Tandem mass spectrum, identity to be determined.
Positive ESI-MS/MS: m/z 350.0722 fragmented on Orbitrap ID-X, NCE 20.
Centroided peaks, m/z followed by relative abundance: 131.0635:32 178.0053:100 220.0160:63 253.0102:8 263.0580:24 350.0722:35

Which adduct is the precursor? [M+H]+
Monoisotopic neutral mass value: 349.0652
Can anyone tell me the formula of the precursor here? C16H17ClN3O2S+
Top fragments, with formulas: 263.0580 C13H12ClN2O2+; 220.0160 C11H7ClNO2+; 178.0053 C9H5ClNO+; 131.0635 C5H11N2S+
Write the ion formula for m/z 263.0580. C13H12ClN2O2+
What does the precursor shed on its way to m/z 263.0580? C3H5NS
Assigned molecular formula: C16H16ClN3O2S
Determine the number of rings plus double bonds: 10
Which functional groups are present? amide, thioether, benzene ring, aryl chloride
Report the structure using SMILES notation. CCSC1=NCCN1C(=O)c1c(-c2ccccc2Cl)noc1C
